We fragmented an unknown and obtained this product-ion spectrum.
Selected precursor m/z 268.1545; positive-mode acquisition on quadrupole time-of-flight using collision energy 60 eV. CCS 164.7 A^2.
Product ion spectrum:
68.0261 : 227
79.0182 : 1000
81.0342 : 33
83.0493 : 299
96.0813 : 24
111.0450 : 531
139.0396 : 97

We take [M+H]+, so the intact neutral weighs 268.1545 - 1.0073 = 267.1472 Da.
Exam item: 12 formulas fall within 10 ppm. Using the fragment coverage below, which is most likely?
C14H21NO4 +0.6 ppm, 100%
C15H17N5 -4.4 ppm, 70%
C7H18FN7O3 +6.4 ppm, 50%
C12H18FN5O -8.7 ppm, 76%
Peak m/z 111.0450 is consistent with C6H7O2+, a subformula of C14H21NO4 but not of C12H18FN5O.
Looks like C14H21NO4 is the answer: fragments fit, +0.6 ppm, RDBE 5.
Going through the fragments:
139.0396 C7H7O3+, loss of C7H15NO
111.0450 C6H7O2+, loss of C8H15NO2
83.0493 C5H7O+, loss of C9H15NO3
81.0342 C5H5O+, loss of C9H17NO3
79.0182 C5H3O+, loss of C9H19NO3
68.0261 C4H4O+, loss of C10H18NO3
Give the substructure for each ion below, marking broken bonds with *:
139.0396 *Cc1ccc(C(=O)OC)o1
111.0450 *Cc1ccc(C(*)=O)o1
81.0342 *Cc1ccc(*)o1
79.0182 *Cc1ccc(*)o1
Correct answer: COCC1CCCN(Cc2ccc(C(=O)OC)o2)C1 with formula C14H21NO4
